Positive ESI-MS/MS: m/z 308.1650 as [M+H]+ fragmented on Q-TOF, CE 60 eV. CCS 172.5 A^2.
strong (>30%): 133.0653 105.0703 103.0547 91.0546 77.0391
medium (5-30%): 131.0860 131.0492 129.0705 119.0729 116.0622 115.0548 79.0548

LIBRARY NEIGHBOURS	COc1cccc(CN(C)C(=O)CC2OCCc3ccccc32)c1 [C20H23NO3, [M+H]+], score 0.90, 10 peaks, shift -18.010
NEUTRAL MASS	307.1572
FORMULA	C20H21NO2
FRAGMENTS	133.0653 C9H9O+, 116.0622 C9H8+, 115.0548 C9H7+, 105.0703 C8H9+, 103.0547 C8H7+, 91.0546 C7H7+, 79.0548 C6H7+, 77.0391 C6H5+
SMILES	O=C(NCC1(c2ccccc2)CC1)C1CCc2cccc(O)c21
NAME	7-hydroxy-N-[(1-phenylcyclopropyl)methyl]-2,3-dihydro-1H-indene-1-carboxamide
